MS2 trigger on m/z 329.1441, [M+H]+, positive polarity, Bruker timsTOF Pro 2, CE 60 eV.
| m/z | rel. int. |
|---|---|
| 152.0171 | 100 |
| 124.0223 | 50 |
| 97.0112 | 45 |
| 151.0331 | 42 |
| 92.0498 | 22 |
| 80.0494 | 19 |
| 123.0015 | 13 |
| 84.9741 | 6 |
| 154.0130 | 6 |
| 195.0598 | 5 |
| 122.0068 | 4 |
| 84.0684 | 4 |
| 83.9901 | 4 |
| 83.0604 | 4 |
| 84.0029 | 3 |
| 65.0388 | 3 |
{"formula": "C17H20N4OS", "rdbe": "10", "smiles": "O=C(c1csc(C2CC2)n1)N1CCN(Cc2ccccn2)CC1"}
